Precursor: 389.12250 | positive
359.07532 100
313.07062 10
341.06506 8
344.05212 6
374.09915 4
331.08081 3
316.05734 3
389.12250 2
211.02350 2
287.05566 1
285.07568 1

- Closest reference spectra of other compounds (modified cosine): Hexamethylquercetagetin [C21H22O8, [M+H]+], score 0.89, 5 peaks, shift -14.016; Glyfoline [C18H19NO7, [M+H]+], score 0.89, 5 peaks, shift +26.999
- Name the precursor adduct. [M+H]+
- Molecule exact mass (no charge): 388.1158
- Formula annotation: C20H20O8
- Assign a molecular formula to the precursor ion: C20H21O8+
- Losses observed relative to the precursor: CH3 (a methyl radical) to 374.09915
- Which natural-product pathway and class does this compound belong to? Shikimates and Phenylpropanoids > Flavonoids
- Functional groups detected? phenol; methoxy; benzene ring
- Tentative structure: COc1ccc(-c2cc(=O)c3c(OC)c(OC)c(OC)c(OC)c3o2)cc1O
- What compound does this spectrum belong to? 3'-Demethylnobiletin
- Which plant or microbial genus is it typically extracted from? Citrus
- Instrument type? Orbitrap ID-X
- Energy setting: NCE 45
